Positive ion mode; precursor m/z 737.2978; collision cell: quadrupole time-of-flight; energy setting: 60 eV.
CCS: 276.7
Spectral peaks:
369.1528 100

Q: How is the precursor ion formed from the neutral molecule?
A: [2M+H]+
Q: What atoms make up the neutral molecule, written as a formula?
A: C20H18F2N4O
